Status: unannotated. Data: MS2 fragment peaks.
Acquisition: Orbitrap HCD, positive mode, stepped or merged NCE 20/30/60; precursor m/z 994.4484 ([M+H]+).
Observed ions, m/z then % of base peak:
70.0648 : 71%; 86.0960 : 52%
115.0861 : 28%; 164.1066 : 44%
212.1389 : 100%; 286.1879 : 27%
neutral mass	993.4412
precursor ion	C43H68N11O12S2+
fragments	86.0960 C5H12N+, 70.0648 C4H8N+
diagnostic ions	86.0960 = leucine/isoleucine immonium; 70.0648 = pyrrolinium (proline/pyrrolidine immonium)
formula	C43H67N11O12S2
rdbe	16
class	Organic acids and derivatives > Carboxylic acids and derivatives > Amino acids, peptides, and analogues
np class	Amino acids and Peptides; Oligopeptides
groups	amide, lactam, alcohol, primary amine, benzene ring, pyrrolidine
name	Atosiban
smiles	CCOc1ccc(CC2NC(=O)CCSSCC(C(=O)N3CCCC3C(=O)NC(CCCN)C(=O)NCC(N)=O)NC(=O)C(CC(N)=O)NC(=O)C(C(C)O)NC(=O)C(C(C)CC)NC2=O)cc1
